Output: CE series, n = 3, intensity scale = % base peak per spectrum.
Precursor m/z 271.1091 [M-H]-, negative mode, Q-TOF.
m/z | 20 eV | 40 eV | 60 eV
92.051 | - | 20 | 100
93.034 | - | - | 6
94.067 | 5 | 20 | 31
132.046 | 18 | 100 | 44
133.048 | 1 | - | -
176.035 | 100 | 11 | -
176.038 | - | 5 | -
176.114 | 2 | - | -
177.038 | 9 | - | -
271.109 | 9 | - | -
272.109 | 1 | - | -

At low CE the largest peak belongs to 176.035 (C9H6NO3-); by high CE, 92.051 (C6H6N-) is largest.
Fragments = 176.035 C9H6NO3-, 132.046 C8H6NO-, 94.067 C6H8N-, 92.051 C6H6N-
Formula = C15H16N2O3
Smiles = Cc1ccc(C(=O)O)cc1NC(=O)C1(C#N)CCCC1
Name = 3-(1-cyanocyclopentaneamido)-4-methylbenzoic acid
